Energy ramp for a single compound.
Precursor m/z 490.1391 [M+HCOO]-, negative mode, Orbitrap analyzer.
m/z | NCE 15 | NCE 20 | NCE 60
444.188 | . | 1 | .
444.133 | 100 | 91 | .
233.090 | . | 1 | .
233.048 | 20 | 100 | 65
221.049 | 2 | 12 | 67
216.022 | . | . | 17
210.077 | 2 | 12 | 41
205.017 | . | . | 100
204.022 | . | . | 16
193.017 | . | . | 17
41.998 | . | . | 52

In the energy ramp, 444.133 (C22H23ClN3O5-) starts as the base peak and 205.017 (C10H6ClN2O-) ends as it.
1. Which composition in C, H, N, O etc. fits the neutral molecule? C22H24ClN3O5
2. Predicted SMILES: COc1cc(C(=O)N2CCC3(CC2)NC(=O)c2ccc(Cl)cc2N3)cc(OC)c1OC
3. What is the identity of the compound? 7'-CHLORO-1-(3,4,5-TRIMETHOXYBENZOYL)-3',4'-DIHYDRO-1'H-SPIRO[PIPERIDINE-4,2'-QUINAZOLIN]-4'-ONE
